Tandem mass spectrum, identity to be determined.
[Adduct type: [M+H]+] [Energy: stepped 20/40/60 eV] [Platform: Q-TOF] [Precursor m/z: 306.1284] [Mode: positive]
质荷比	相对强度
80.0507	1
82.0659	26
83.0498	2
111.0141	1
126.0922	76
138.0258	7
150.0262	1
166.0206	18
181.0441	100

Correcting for [M+H]+, the parent compound comes out at 306.1284 - 1.0073 = 305.1211 Da.
We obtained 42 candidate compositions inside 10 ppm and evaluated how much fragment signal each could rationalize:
C12H20FN3O3S +0.6 ppm, 99%
C15H19N3O2S +4.3 ppm, 99%
C14H21ClFNO3 +5.7 ppm, 96%
Parsimony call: C15H19N3O2S (+4.3 ppm, RDBE 8) beats C12H20FN3O3S, which covers the fragments equally but needs more heteroatom kinds.
Fragment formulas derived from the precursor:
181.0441 C8H9N2OS+, loss of C7H11NO
166.0206 C7H6N2OS+, loss of C8H14NO
138.0258 C6H6N2S+, loss of C9H14NO2
126.0922 C7H12NO+, loss of C8H8N2OS
82.0659 C5H8N+, loss of C10H12N2O2S
Candidate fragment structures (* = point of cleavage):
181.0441 *Nc1nc2ccc(OC)cc2s1
166.0206 *Nc1nc2ccc(O*)cc2s1
126.0922 *C(=O)CC1CCNCC1
82.0659 *C1CCNCC1
Identified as N-(6-methoxy-1,3-benzothiazol-2-yl)-2-(piperidin-4-yl)acetamide (C15H19N3O2S); SMILES: COc1ccc2nc(NC(=O)CC3CCNCC3)sc2c1
